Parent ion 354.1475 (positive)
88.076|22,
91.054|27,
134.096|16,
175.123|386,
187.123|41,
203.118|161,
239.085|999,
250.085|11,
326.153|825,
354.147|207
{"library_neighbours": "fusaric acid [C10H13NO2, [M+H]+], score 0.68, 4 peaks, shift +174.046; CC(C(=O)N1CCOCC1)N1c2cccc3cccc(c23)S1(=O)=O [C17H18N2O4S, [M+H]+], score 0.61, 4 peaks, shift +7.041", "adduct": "[M+H]+", "formula": "C16H23N3O4S", "fragments": "326.153 C15H24N3O3S+, 239.085 C11H15N2O2S+, 175.123 C11H15N2+", "smiles": "O=C1NCCCN(S(=O)(=O)N2CCOCC2)C1Cc1ccccc1", "instrument": "Orbitrap ID-X", "collision_energy": "NCE 15%"}
